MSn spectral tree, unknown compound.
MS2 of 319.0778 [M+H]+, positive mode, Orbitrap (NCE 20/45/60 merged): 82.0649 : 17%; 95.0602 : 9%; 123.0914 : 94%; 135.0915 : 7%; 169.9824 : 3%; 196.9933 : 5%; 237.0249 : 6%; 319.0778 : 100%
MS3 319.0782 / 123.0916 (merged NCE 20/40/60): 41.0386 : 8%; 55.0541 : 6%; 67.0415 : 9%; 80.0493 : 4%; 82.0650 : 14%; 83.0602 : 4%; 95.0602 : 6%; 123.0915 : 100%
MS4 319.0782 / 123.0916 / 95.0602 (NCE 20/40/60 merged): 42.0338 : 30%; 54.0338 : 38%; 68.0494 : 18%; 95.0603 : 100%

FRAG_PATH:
C15H16ClN4S+, minus C8H5ClN2S gives C7H11N2+, minus C2H4 gives C5H7N2+
{"formula": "C15H15ClN4S", "smiles": "Cc1nccn1CC1CN(c2nc3ccc(Cl)cc3s2)C1"}
